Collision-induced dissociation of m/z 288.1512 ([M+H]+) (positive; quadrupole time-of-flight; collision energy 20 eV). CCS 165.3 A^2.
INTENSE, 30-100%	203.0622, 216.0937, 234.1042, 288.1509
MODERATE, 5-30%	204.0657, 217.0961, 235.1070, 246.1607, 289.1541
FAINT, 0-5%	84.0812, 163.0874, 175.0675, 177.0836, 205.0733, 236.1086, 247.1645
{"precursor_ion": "C16H19FN3O+", "formula": "C16H18FN3O", "rdbe": "9", "smiles": "CN(CC1CC1)C(=O)c1cc(F)cc2nc(C)c(C)nc12", "name": "N-(cyclopropylmethyl)-7-fluoro-N,2,3-trimethylquinoxaline-5-carboxamide"}
